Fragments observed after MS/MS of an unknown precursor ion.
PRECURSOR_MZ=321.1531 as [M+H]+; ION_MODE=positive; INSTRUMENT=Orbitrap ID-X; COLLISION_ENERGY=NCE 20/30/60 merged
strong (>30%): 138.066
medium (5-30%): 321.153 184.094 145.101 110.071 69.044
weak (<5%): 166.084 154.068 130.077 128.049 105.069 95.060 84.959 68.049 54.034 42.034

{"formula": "C13H19F3N4O2", "rdbe": "5", "smiles": "Cc1cc(NC(=O)N2CCCC(O)(C(F)(F)F)CC2)n(C)n1"}
